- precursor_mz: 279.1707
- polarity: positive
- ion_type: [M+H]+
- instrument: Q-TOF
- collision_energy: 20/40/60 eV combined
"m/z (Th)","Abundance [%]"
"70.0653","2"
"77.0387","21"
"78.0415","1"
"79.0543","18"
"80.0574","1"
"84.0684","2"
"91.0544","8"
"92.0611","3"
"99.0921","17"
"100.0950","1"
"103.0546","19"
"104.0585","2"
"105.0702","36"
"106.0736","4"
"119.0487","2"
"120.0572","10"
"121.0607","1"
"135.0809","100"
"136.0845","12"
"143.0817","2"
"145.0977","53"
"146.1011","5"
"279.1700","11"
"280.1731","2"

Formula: C15H22N2O3
Fragments: 145.0977 C6H13N2O2+; 135.0809 C9H11O+; 105.0702 C8H9+
Diagnostic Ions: 91.0544 = benzyl/tropylium; 77.0387 = phenyl
Rdbe: 6
Groups: carboxylic acid; methoxy; tertiary amine; benzene ring; piperazine
Smiles: O=C(O)CN1CCN(C(C)c2cccc(OC)c2)CC1
